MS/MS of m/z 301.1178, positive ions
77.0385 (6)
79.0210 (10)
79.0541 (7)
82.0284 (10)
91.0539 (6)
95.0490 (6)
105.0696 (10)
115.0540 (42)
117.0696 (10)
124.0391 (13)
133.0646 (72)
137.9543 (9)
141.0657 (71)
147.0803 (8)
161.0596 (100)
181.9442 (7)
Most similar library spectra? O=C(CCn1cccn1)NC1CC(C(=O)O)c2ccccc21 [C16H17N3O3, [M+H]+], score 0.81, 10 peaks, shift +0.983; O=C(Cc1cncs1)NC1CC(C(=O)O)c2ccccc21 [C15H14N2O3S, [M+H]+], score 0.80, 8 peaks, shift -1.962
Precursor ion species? [M+H]+
Formulas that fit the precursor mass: C16H16N2O4 (-1.6 ppm), C11H25ClN2OS2 (+2.8 ppm), C16H19ClF2O (+4.2 ppm); 21 CHNOPSFCl formulas within 5 ppm
Neutral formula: C16H16N2O4
In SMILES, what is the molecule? Cc1noc(C)c1C(=O)NC1(C(=O)O)CCc2ccccc21
Instrument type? Orbitrap ID-X, MSn scans merged into one pseudo-MS2
Which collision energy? NCE 20/30/40/60 merged
